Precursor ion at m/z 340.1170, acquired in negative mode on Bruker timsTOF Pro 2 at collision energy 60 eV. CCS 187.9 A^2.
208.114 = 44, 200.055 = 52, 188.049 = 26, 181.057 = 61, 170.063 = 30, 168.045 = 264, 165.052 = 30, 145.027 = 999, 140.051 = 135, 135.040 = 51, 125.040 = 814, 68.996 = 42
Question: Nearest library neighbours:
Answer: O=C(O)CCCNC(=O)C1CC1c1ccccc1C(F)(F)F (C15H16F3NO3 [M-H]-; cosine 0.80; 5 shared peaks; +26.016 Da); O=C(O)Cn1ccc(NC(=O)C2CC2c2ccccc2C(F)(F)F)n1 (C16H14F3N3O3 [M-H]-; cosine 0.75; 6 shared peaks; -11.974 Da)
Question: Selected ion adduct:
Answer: [M-H]-
Question: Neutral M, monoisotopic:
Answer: 341.1239
Question: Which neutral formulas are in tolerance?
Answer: C17H18F3NO3 (+1.2 ppm), C14H25ClFNO3S (+4.4 ppm), C9H19F4N3O6 (+9.6 ppm); 61 CHNOPSFCl formulas within 10 ppm
Question: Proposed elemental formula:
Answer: C17H18F3NO3
Question: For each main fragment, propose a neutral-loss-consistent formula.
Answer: 165.052 C10H7F2-; 145.027 C7H4F3-; 140.051 C10H6N-; 125.040 C10H5-; 68.996 CF3-
Question: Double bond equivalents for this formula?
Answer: 8
Question: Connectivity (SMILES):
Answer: CC1(C(=O)O)CCN(C(=O)C2CC2c2ccccc2C(F)(F)F)C1
